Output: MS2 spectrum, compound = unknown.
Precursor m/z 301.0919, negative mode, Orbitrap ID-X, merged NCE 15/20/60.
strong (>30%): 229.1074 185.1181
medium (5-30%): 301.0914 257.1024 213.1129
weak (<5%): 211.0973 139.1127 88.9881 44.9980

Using [M-H]-, the arithmetic 301.0919 + 1.0073 gives 302.0992 Da for M.
How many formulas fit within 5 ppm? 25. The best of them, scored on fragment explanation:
C7H19FN6O2S2 -1.1 ppm, 54%
C11H20F2O5S -2.6 ppm, 99%
C13H18O8 -3.3 ppm, 100%
On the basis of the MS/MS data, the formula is C13H18O8 (-3.3 ppm; 5 rings and double bonds).
Peak-by-peak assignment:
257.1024 C12H17O6-, loss of carbon dioxide (CO2)
229.1074 C11H17O5-, loss of C2O3
213.1129 C11H17O4-, loss of C2O4
185.1181 C10H17O3-, loss of C3O5
44.9980 CHO2-, loss of C12H16O6
Proposed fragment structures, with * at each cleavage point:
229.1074 *OCCCCCCC(C(=C)C(=O)O)C(=O)O
213.1129 *CCCCCCC(C(=C)C(=O)O)C(=O)O
ID: C=C(C(=O)O)C(CCCCCCOC(=O)C(=O)O)C(=O)O  FORMULA: C13H18O8
So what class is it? Tetracarboxylic acids and derivatives
